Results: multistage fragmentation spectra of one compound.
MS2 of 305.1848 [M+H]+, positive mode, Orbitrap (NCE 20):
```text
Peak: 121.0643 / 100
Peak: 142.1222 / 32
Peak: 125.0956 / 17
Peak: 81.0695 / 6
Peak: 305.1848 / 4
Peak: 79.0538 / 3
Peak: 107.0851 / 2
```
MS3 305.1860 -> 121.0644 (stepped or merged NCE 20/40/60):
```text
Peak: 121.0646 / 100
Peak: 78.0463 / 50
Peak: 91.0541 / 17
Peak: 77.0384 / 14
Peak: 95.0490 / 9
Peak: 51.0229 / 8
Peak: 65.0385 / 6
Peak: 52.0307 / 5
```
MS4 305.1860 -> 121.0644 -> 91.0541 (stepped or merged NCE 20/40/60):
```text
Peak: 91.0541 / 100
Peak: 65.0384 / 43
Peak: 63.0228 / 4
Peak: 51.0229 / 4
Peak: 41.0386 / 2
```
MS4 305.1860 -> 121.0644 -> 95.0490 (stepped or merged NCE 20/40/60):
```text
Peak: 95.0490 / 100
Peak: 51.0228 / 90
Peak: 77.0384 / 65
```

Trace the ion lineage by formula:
C17H25N2O3+ -(C9H16N2O2)-> C8H9O+ -(CH2O)-> C7H7+
C17H25N2O3+ -(C9H16N2O2)-> C8H9O+ -(C2H2)-> C6H7O+
1. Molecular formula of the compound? C17H24N2O3
2. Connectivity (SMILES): COc1ccc(CNC(=O)NC2CCC23CCOCC3)cc1
